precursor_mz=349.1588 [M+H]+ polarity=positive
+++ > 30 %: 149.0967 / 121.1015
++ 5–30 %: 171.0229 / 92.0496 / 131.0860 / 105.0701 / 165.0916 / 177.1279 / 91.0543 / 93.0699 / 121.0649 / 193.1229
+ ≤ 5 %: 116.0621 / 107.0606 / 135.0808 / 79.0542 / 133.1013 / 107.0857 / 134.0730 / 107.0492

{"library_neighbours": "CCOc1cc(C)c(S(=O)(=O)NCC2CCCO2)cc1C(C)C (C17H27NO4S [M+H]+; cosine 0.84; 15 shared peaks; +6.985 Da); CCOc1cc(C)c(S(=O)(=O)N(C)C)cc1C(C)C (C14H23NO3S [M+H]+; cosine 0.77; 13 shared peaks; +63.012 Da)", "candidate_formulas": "C18H24N2O3S (+2.2 ppm), C16H26FO5P (+3.8 ppm), C15H22F2N2O5 (+5.3 ppm), C18H24F4S (-5.6 ppm); 67 CHNOPSFCl formulas within 10 ppm", "formula": "C18H24N2O3S", "rdbe": "8", "smiles": "CCOc1cc(C)c(S(=O)(=O)NCc2ccccn2)cc1C(C)C", "instrument": "Bruker timsTOF Pro 2", "collision_energy": "40 eV", "ccs": "189.2"}
